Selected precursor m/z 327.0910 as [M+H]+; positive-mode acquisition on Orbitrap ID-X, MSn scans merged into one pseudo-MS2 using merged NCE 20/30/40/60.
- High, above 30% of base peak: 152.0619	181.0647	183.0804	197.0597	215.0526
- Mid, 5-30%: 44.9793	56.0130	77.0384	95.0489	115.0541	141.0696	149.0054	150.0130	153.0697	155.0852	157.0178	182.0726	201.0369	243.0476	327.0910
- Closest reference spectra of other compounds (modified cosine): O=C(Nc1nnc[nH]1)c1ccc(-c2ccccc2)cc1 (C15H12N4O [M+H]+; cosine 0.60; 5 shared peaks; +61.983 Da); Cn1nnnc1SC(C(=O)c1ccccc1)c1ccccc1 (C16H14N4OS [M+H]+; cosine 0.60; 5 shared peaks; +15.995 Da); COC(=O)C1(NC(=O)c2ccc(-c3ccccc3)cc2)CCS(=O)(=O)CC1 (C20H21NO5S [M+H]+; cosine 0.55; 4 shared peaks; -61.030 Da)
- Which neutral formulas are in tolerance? C16H14N4O2S (-0.1 ppm), C8H15F5N4O2S (+0.4 ppm), C15H18O6S (+4.0 ppm); 39 CHNOPSFCl formulas within 5 ppm
- Neutral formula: C16H14N4O2S
- Inferred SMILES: Cn1nnnc1SCC(=O)c1ccc(Oc2ccccc2)cc1
- Best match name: 2-[(1-methyl-1H-tetraazol-5-yl)sulfanyl]-1-(4-phenoxyphenyl)ethanone
